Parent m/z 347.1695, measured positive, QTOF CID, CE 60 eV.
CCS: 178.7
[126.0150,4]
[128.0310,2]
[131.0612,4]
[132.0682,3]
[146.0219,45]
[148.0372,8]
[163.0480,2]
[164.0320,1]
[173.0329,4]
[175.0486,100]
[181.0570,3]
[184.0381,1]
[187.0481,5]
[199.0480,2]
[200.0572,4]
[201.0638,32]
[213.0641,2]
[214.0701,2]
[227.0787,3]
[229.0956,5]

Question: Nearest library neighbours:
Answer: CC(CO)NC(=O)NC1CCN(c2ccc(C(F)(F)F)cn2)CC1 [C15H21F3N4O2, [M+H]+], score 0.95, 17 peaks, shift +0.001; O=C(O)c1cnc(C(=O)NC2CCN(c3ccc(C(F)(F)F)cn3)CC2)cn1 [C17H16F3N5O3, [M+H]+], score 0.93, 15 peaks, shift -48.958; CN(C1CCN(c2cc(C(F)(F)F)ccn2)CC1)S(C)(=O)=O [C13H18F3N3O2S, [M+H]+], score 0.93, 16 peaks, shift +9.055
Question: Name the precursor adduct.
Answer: [M+H]+
Question: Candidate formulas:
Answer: C8H21F3N10S (-0.4 ppm), C15H21F3N4O2 (+1.6 ppm), C17H22N4O4 (-5.4 ppm); 58 CHNOPSFCl formulas within 10 ppm
Question: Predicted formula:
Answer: C15H21F3N4O2
Question: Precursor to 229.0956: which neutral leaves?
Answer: C4H10N2O2
Question: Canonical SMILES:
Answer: CC(O)CNC(=O)NC1CCN(c2ccc(C(F)(F)F)cn2)CC1
Question: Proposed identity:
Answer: 3-(2-hydroxypropyl)-1-{1-[5-(trifluoromethyl)pyridin-2-yl]piperidin-4-yl}urea
